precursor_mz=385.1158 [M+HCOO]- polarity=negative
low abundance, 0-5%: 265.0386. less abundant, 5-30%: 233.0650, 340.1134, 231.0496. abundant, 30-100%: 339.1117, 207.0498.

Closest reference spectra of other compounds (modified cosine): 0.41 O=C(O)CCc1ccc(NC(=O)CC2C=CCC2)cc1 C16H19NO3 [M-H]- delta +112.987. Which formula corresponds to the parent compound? C12H19F3N4O2S. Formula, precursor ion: C13H20F3N4O4S-. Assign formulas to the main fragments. 339.1117 C12H18F3N4O2S-. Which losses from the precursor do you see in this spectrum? CH2O2 (formic acid from the adduct) to 339.1117. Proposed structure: CC(C)(C)S(=O)CCNC(=O)Nc1cnn(CC(F)(F)F)c1. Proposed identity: 3-[2-(2-methylpropane-2-sulfinyl)ethyl]-1-[1-(2,2,2-trifluoroethyl)-1H-pyrazol-4-yl]urea. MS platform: Bruker timsTOF Pro 2. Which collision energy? 20 eV. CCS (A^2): 190.3.
